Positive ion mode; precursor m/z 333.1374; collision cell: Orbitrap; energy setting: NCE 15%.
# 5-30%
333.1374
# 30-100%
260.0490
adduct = [M+H]+
formula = C16H20N4O2S
fragments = 260.0490 C12H10N3O2S+
groups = amide, thioether, benzene ring, pyrimidine
smiles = CC(C)(C)NC(=O)CSc1nc(=O)c(-c2ccccc2)c(N)[nH]1
